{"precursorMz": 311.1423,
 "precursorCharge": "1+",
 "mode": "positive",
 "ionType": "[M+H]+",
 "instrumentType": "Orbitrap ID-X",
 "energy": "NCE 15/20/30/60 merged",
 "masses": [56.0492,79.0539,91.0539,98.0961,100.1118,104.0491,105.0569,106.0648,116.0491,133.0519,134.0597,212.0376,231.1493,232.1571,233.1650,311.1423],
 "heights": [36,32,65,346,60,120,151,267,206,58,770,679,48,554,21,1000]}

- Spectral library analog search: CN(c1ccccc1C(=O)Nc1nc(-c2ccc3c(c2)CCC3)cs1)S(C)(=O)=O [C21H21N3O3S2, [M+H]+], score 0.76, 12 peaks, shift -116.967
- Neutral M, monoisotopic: 310.1351
- Provide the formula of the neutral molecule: C15H22N2O3S
- Top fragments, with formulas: 232.1571 C14H20N2O+, 212.0376 C9H10NO3S+, 134.0597 C8H8NO+, 116.0491 C8H6N+, 106.0648 C7H8N+, 105.0569 C7H7N+, 104.0491 C7H6N+, 98.0961 C6H12N+
- double_bond_equivalents: 6
- SMILES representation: CC1CCN(C(=O)c2ccccc2N(C)S(C)(=O)=O)CC1
